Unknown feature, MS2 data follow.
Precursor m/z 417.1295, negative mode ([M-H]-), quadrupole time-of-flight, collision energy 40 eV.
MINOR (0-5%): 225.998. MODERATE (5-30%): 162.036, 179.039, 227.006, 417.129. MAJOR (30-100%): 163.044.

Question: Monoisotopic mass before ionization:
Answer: 418.1363
Question: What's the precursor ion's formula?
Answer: C21H22FN2O4S-
Question: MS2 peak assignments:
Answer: 225.998 C9H5FNO3S-; 162.036 C9H5FNO-
Question: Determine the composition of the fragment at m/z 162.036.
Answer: C9H5FNO-
Question: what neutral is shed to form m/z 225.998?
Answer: C12H17NO
Question: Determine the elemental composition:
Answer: C21H23FN2O4S
Question: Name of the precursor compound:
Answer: 6-{[2-(4-ethoxyphenyl)pyrrolidin-1-yl]sulfonyl}-7-fluoro-1,2,3,4-tetrahydroquinolin-2-one
Question: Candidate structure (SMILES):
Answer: CCOc1ccc(C2CCCN2S(=O)(=O)c2cc3c(cc2F)NC(=O)CC3)cc1
